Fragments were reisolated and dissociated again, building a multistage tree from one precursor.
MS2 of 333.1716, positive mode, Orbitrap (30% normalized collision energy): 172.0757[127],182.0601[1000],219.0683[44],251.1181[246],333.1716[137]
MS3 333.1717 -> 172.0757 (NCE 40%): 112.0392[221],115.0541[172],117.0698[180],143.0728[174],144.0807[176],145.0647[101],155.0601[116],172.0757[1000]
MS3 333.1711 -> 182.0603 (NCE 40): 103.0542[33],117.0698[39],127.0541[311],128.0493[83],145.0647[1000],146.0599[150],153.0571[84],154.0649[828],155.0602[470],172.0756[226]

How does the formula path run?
C20H21N4O+ -(C8H13N3)-> C12H8NO+
ADDUCT: [M+H]+
FORMULA: C20H20N4O
SMILES: Cc1cnn(C2CCN(C(=O)c3cncc(-c4ccccc4)c3)C2)c1
